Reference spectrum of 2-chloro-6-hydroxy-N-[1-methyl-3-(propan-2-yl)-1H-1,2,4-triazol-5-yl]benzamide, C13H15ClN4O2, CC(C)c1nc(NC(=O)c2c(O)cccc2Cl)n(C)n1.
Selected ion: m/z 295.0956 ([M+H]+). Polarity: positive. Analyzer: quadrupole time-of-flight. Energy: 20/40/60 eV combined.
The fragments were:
<pre>
- 99.0670	3
- 125.0828	20
- 126.0905	17
- 141.1142	100
- 154.9903	2
- 295.0958	4
</pre>
Collision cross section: 165.6
